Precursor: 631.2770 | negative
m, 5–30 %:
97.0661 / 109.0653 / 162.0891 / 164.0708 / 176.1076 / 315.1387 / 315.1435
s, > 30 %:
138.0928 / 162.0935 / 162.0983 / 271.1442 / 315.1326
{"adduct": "[2M-H]-", "formula": "C17H20N2O4", "fragments": "271.1442 C16H19N2O2-; 164.0708 C9H10NO2-; 162.0935 C10H12NO-; 138.0928 C8H12NO-; 109.0653 C7H9O-", "smiles": "Cc1noc(C)c1CC(C)C(=O)NCc1cccc(C(=O)O)c1", "name": "3-({2-[(3,5-dimethyl-1,2-oxazol-4-yl)methyl]propanamido}methyl)benzoic acid", "instrument": "Bruker timsTOF Pro 2", "collision_energy": "60 eV", "ccs": "250.6"}
